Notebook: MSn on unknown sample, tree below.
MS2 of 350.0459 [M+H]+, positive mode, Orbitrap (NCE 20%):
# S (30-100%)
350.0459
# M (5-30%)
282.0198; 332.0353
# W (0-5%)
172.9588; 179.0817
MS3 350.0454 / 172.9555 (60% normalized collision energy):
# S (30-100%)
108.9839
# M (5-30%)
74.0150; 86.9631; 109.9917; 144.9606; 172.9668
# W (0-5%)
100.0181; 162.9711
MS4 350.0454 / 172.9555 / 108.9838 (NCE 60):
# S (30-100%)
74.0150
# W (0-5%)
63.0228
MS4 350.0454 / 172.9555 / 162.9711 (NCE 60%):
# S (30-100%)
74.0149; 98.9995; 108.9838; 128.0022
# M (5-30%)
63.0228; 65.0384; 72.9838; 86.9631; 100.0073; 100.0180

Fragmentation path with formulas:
C16H14Cl2N3O2+, minus C9H11N3O gives C7H3Cl2O+, minus CHClO gives C6H2Cl+
Question: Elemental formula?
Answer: C16H13Cl2N3O2
Question: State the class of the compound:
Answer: Benzene and substituted derivatives / Benzoic acids and derivatives
Question: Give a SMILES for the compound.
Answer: O=C(Nc1ccnc(NC(=O)C2CC2)c1)c1c(Cl)cccc1Cl
